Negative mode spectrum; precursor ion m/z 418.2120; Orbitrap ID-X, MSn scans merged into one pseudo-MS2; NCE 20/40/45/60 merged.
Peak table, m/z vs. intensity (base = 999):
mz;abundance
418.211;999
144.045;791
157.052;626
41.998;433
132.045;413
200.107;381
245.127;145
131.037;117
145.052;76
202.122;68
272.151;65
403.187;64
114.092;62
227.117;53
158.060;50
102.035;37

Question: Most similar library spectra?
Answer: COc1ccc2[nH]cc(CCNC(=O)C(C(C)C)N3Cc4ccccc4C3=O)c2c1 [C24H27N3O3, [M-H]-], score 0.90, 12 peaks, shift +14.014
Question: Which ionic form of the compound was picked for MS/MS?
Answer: [M-H]-
Question: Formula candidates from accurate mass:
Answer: C18H26FN9O2 (-0.2 ppm), C18H34N3O6P (+1.8 ppm), C17H33N5O5S (-2.3 ppm), C25H29N3O3 (-3.9 ppm); 40 CHNOPSFCl formulas within 5 ppm
Question: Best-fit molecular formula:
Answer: C25H29N3O3
Question: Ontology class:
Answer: Organic acids and derivatives > Carboxylic acids and derivatives
Question: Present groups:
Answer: amide; lactam; methoxy; benzene ring; indole
Question: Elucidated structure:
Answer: c1[nH]c2ccc(OC)cc2c1CCNC(=O)C(CC(C)C)N1Cc2ccccc2C1=O
Question: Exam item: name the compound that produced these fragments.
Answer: EiM08-27871
